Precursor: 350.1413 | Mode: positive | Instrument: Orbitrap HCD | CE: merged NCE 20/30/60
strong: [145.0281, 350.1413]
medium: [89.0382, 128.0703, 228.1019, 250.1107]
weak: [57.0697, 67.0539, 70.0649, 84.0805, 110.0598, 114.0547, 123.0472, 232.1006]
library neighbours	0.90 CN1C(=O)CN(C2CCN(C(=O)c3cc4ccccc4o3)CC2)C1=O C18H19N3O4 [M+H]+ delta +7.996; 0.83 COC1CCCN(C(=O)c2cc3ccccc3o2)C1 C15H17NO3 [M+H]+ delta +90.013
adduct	[M+H]+
neutral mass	349.1348
candidate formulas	C18H23NO4S (-2.2 ppm), C8H25Cl2N9S (+2.7 ppm), C9H22F3N7S2 (+2.9 ppm); 34 CHNOPSFCl formulas within 5 ppm
formula	C18H23NO4S
diagnostic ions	84.0805 = tetrahydropyridinium (piperidine type), 57.0697 = butyl cation
smiles	CC(C)CS(=O)(=O)C1CCCN(C(=O)c2cc3ccccc3o2)C1
